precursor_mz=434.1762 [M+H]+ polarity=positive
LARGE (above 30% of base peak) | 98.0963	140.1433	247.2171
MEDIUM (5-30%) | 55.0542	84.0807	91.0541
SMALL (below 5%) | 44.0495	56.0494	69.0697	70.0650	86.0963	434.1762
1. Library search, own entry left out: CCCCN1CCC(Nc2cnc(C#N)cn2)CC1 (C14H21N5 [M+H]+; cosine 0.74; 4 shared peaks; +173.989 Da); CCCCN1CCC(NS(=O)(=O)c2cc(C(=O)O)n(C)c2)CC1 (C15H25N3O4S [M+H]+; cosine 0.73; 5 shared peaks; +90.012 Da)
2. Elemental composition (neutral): C23H29Cl2N3O
3. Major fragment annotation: 247.2171 C16H27N2+; 140.1433 C9H18N+; 98.0963 C6H12N+
4. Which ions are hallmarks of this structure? 91.0541 = benzyl/tropylium, 84.0807 = tetrahydropyridinium (piperidine type)
5. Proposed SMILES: CCCCN1CCC(N(Cc2ccccc2)C(=O)Nc2ccc(Cl)c(Cl)c2)CC1
6. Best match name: NAcM-OPT
7. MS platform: Orbitrap ID-X
8. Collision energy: stepped or merged NCE 20/30/60
